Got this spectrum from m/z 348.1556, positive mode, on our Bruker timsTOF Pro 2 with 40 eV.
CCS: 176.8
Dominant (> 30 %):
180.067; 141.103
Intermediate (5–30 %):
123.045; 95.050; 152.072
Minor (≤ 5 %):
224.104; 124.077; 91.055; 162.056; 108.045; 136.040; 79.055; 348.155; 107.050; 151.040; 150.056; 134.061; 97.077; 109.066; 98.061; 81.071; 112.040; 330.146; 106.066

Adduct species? [M+H]+
Which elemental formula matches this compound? C17H21N3O5
Can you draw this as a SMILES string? O=C(CN1C(=O)C2C3CCC(O3)C2C1=O)N1CCN2C(=O)CCC2C1
